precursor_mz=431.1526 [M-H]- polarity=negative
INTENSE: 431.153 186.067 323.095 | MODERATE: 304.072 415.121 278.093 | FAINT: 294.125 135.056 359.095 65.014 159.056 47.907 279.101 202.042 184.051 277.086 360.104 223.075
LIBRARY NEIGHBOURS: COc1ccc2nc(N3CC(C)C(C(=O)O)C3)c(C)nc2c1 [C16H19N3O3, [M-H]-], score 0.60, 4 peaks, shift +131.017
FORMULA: C24H21FN4O3
SMILES: COc1ccc(C2C3=C(CCCC3=O)Nc3c(C(=O)Nc4ccc(F)cc4)cnn32)cc1
NAME: N-(4-FLUOROPHENYL)-9-(4-METHOXYPHENYL)-8-OXO-4H,5H,6H,7H,8H,9H-PYRAZOLO[3,2-B]QUINAZOLINE-3-CARBOXAMIDE
INSTRUMENT: Orbitrap ID-X
COLLISION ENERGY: merged NCE 20/60
